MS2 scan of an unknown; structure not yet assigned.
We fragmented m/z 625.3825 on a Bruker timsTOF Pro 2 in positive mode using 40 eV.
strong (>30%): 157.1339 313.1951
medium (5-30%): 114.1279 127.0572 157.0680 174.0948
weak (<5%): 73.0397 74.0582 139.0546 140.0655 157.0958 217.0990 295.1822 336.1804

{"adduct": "[2M+H]+", "formula": "C16H28N2O2S", "smiles": "CCCC1(CNC(=O)NC2CCOC3(CCSC3)C2)CC1"}
